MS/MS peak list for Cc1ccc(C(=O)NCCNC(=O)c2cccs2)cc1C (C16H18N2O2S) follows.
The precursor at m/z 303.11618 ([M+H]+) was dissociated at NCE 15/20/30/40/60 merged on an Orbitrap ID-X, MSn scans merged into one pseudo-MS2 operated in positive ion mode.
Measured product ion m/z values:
**30-100%** 133.06458; 153.04792; 105.06966
**5-30%** 79.05410; 175.12296; 110.00580; 303.11684; 77.03850
